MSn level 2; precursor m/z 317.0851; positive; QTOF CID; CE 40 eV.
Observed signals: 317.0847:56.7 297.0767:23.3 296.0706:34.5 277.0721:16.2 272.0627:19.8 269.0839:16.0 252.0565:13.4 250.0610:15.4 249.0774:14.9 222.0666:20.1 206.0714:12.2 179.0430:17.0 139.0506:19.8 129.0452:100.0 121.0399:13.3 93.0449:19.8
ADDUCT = [M+H]+
FORMULA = C15H10F2N4O2
GROUPS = amide, benzene ring, pyridine, pyrimidine
SMILES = NC(=O)c1cncc(Oc2nc(C(F)F)nc3ccccc23)c1
